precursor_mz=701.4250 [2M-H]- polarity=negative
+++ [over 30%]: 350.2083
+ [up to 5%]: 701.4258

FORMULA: C18H29N3O4
PRECURSOR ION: C36H57N6O8-
INSTRUMENT: Bruker timsTOF Pro 2
COLLISION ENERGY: 20 eV
CCS: 262.3
